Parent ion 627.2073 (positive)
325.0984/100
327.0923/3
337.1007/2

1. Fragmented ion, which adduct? [2M+Na]+
2. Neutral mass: 302.1089
3. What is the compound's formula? C16H18N2O2S
4. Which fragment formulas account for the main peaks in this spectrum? 325.0984 C16H18N2NaO2S+
5. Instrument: Bruker timsTOF Pro 2
6. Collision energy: 60 eV
7. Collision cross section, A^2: 247.7
